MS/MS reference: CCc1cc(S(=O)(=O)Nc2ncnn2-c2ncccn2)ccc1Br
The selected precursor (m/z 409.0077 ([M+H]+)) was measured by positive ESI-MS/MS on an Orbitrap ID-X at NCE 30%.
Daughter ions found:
above 30% of base peak: 210.9867 / 200.9910 / 246.9424 [C8H8BrO2S+] | 5-30%: 104.0620 [C8H8+] / 162.0649 [C6H6N6+] / 103.0542 [C8H7+] / 409.0078 [C14H14BrN6O2S+] | below 5%: 182.9809 [C8H8Br+]
